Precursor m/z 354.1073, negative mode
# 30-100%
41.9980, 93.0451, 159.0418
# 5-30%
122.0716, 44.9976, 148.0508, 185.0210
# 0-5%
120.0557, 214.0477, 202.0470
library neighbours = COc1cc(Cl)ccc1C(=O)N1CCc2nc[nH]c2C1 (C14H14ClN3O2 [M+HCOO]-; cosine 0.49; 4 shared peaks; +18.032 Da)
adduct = [M+HCOO]-
formula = C15H14F3N3O
fragments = 93.0451 C5H5N2-; 41.9980 CNO-
diagnostic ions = 41.9980 = cyanate
rdbe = 9
smiles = O=C(Cc1cccc(C(F)(F)F)c1)N1CCc2nc[nH]c2C1
name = 1-{1H,4H,5H,6H,7H-IMIDAZO[4,5-C]PYRIDIN-5-YL}-2-[3-(TRIFLUOROMETHYL)PHENYL]ETHAN-1-ONE
instrument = Orbitrap ID-X
collision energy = 60% (normalized)
